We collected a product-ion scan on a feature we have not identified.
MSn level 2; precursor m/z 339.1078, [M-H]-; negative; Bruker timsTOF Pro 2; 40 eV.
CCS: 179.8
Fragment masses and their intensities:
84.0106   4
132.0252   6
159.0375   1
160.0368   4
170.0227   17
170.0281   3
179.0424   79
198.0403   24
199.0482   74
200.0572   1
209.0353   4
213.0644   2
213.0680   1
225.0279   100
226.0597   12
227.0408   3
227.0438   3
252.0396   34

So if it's [M-H]-, the molecule itself is 339.1078 + 1.0073 = 340.1151 Da.
With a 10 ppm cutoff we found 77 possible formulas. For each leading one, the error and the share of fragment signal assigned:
C10H21N4O7P +0.9 ppm, 97%
C15H15F3N4O2 +1.1 ppm, 98%
C13H12N10O2 +1.8 ppm, 98%
Fragment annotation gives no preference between C15H15F3N4O2 and C13H12N10O2; C15H15F3N4O2 is the formula (+1.1 ppm, RDBE 9).
Subformula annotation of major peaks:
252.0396 C11H5F3N3O-, loss of C4H9NO
226.0597 C10H7F3N3-, loss of C5H7NO2
84.0106 C3H2NO2-, loss of C12H12F3N3
Explained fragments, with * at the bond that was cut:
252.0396 *C(=O)Nc1cnn(-c2ccc(C(F)(F)F)cc2)c1
226.0597 *Nc1cnn(-c2ccc(C(F)(F)F)cc2)c1
Candidate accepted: O=C(Nc1cnn(-c2ccc(C(F)(F)F)cc2)c1)N1CCC(O)C1, C15H15F3N4O2.
Stereochemistry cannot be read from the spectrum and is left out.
